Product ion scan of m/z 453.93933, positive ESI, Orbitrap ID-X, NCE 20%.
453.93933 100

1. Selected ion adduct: [M+H]+
2. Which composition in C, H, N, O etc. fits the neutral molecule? C16H13Br2N3O3
